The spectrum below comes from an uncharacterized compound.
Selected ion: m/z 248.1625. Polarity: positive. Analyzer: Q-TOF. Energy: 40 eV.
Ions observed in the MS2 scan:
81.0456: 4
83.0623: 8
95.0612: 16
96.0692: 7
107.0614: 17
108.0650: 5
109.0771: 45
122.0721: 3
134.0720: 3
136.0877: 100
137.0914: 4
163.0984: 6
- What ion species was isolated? [M+H]+
- Which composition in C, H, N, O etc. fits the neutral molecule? C11H17N7
- Detected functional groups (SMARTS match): tertiary amine, imidazole
- Inferred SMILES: n1nc(CN2CCn3ccnc3C2)n(CCC)n1
